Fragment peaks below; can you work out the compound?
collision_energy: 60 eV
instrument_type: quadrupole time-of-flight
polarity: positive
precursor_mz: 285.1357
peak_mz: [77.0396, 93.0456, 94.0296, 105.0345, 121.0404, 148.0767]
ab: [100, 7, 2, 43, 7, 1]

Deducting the [M+H]+ adduct from the precursor gives 285.1357 - 1.0073 = 284.1284 Da.
formula_candidates=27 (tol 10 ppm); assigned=C15H16N4O2; error=+3.9 ppm; rdbe=10
Formulas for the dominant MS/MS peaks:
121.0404 C6H5N2O+, loss of C9H12N2O
105.0345 C7H5O+, loss of C8H12N4O; benzoyl
93.0456 C5H5N2+, loss of C10H12N2O2
77.0396 C6H5+, loss of C9H12N4O2; phenyl
Best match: Cc1ncncc1C(=O)NCCNC(=O)c1ccccc1 [C15H16N4O2]
